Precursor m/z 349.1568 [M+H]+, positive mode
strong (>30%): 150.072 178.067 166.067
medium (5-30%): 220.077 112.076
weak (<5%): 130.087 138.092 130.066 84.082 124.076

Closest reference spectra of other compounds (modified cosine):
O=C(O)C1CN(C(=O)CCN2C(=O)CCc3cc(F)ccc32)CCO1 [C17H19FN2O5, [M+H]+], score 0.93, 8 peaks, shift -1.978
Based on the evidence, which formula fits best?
C18H21FN2O4
Note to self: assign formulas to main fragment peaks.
220.077 C12H11FNO2+, 178.067 C10H9FNO+, 166.067 C9H9FNO+, 150.072 C9H9FN+, 112.076 C6H10NO+
Name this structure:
1-[3-(6-fluoro-2-oxo-1,2,3,4-tetrahydroquinolin-1-yl)propanoyl]piperidine-3-carboxylic acid
Structure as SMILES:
O=C(O)C1CCCN(C(=O)CCN2C(=O)CCc3cc(F)ccc32)C1
Which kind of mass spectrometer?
Bruker timsTOF Pro 2
Collision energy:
40 eV
CCS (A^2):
178.4
